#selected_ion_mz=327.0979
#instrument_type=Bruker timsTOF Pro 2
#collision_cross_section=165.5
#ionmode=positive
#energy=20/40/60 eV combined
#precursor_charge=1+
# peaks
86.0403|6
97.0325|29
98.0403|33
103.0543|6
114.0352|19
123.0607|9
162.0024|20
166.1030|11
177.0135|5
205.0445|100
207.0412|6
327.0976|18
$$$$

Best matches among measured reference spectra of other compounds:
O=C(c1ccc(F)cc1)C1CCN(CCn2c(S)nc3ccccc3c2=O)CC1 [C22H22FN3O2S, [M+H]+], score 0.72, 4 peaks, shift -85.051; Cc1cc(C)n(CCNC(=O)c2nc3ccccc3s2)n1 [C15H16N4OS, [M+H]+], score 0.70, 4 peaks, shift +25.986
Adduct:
[M+H]+
Formulas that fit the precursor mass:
C15H16F2N2O2S (+1.7 ppm), C10H12ClFN10 (-3.9 ppm), C15H13F3N2O3 (+8.6 ppm); 78 CHNOPSFCl formulas within 10 ppm
Deduce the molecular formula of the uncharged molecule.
C15H16F2N2O2S
Report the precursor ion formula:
C15H17F2N2O2S+
Calc. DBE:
8
Structure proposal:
CCN(C(C)c1ccc(F)cc1)S(=O)(=O)c1cncc(F)c1
